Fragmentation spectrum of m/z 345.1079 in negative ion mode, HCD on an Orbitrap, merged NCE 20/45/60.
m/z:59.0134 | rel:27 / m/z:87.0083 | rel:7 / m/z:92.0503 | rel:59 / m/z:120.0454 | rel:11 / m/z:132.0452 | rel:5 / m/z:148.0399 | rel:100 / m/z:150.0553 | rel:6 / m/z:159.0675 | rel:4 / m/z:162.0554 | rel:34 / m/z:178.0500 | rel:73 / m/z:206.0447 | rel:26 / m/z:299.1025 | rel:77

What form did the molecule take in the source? [M+HCOO]-
Which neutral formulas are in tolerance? C9H13FN8O3 (+0.8 ppm), C8H20N4O6S (-2.2 ppm), C9H21FN4O2S2 (+2.3 ppm), C16H16N2O4 (-4.4 ppm), C12H12N8O2 (+4.6 ppm); 20 CHNOPSFCl formulas within 5 ppm
Molecular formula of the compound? C16H16N2O4
The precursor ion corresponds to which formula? C17H17N2O6-
What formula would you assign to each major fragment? 299.1025 C16H15N2O4-, 178.0500 C9H8NO3-, 148.0399 C8H6NO2-
What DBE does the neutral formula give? 10
Q: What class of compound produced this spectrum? Benzenoids > Benzene and substituted derivatives
Canonical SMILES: O=C(Nc1ccccc1)C(O)C(O)C(=O)Nc1ccccc1
